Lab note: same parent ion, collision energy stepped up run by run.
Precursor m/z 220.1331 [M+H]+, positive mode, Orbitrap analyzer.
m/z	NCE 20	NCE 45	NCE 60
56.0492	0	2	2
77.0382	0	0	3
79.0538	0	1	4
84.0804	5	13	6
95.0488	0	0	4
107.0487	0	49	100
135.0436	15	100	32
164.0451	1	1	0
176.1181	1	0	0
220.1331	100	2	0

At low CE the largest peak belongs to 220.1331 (C13H18NO2+); by high CE, 107.0487 (C7H7O+) is largest.
{"fragments": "135.0436 C8H7O2+, 107.0487 C7H7O+, 84.0804 C5H10N+", "formula": "C13H17NO2", "smiles": "O=C(O)c1ccc(CN2CCCCC2)cc1"}
